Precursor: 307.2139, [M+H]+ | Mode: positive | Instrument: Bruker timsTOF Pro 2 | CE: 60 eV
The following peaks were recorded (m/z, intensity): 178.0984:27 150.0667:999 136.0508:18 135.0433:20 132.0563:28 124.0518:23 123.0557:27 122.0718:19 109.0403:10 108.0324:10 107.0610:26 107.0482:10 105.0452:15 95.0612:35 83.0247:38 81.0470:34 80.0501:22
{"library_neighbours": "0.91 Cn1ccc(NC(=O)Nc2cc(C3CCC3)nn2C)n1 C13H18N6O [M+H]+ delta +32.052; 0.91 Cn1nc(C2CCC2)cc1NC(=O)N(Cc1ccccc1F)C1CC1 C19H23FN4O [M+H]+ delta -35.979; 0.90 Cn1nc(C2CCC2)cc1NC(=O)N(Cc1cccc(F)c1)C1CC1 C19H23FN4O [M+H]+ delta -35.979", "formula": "C16H26N4O2", "groups": "urea; morpholine; pyrazole", "smiles": "CCC1(C)CN(C(=O)Nc2cc(C3CCC3)nn2C)CCO1"}
